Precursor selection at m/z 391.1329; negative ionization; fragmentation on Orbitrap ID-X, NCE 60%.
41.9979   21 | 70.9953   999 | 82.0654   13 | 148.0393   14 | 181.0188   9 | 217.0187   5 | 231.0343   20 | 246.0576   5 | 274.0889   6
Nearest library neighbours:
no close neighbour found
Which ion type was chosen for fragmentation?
[M-H]-
Neutral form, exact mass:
392.1406
Formula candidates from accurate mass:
C19H24N2O5S (-1.1 ppm), C18H30FO2PS2 (-1.8 ppm), C14H27F2O8P (-2.5 ppm), C12H21F5N6OS (-4.1 ppm); 72 CHNOPSFCl formulas within 5 ppm
Chemical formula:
C19H24N2O5S
Detected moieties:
carboxylic acid, amide, methoxy, benzene ring, thiazole
Name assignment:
EiM08-12818
Enter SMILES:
COc1ccc(-c2nc(C)c(C(=O)NC(CC(C)C)C(=O)O)s2)cc1OC
